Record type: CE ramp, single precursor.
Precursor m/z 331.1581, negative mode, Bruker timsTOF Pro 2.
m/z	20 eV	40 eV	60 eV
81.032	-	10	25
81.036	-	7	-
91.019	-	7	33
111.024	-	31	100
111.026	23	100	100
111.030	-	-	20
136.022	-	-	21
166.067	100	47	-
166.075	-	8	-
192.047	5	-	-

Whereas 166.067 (C9H9FNO-) is the most intense fragment under gentle conditions, 111.024 (C9H3-) prevails under harsh ones.
ADDUCT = [M-H]-
FRAGMENTS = 166.067 C9H9FNO-; 136.022 C7H3FNO-; 111.026 C6H4FO-; 111.024 C9H3-; 91.019 C6H3O-
FORMULA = C17H21FN4O2
SMILES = C1COc2ccc(F)cc2C1NC(=O)Nc1cnn(C(C)(C)C)c1
